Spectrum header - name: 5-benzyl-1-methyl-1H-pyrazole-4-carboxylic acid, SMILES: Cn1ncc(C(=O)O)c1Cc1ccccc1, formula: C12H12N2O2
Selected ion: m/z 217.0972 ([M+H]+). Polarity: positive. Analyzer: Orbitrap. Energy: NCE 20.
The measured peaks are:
<mz>91.054 95.060 173.107 217.097</mz>
<int>26 3 3 100</int>
